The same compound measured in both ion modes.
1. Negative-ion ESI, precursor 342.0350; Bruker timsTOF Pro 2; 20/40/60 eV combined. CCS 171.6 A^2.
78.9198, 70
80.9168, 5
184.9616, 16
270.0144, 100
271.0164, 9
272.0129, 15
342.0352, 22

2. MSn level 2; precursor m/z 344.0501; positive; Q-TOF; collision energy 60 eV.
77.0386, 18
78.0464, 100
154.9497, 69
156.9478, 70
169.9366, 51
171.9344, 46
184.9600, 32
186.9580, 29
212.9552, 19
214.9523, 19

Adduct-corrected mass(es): 343.0423 from 342.0350 as [M-H]-; 343.0428 from 344.0501 as [M+H]+.
Formula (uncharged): C14H18BrNO4
For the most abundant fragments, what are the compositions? from the [M+H]+ precursor, 212.9552 C8H6BrO2+; 184.9600 C7H6BrO+; 169.9366 C6H3BrO+; 154.9497 C6H4Br+; 78.0464 C6H6+
What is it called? 3-[1-(4-bromo-3-methoxyphenyl)-N-(propan-2-yl)formamido]propanoic acid
SMILES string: COc1cc(C(=O)N(CCC(=O)O)C(C)C)ccc1Br
